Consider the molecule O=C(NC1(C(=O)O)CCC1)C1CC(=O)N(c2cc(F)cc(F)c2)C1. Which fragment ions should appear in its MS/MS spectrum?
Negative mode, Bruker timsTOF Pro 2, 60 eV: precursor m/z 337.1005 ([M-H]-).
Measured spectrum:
82.0297 172 C4H4NO-
88.0182 298 C6H2N-
96.0452 211 C5H6NO-
108.0246 521 C6H3FN-
110.0230 87 C5H4NO2-
128.0312 999 C6H4F2N-
152.0707 124 C8H10NO2-
